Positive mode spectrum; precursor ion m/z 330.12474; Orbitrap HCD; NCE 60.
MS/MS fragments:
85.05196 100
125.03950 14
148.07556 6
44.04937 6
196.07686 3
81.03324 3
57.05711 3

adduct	[M+H]+
neutral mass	329.1176
precursor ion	C17H17FN3O3+
fragments	196.07686 C10H11FNO2+; 148.07556 C9H10NO+; 125.03950 C7H6FO+; 85.05196 C4H7NO+; 44.04937 C2H6N+
formula	C17H16FN3O3
rdbe	11
groups	amide, benzene ring, furan, pyrazole, aryl fluoride
smiles	O=C(COc1ccccc1F)NCCn1cc(-c2ccoc2)cn1
